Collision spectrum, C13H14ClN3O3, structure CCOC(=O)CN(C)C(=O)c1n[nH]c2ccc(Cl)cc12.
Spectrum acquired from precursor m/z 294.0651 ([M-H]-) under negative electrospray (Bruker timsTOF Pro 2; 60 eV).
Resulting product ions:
115.030 222 C7H3N2-
121.993 165
148.991 37 C7H2ClN2-
149.988 289
151.007 999 C7H4ClN2-
176.001 26 C8H3ClN3-
CCS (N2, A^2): 165.8
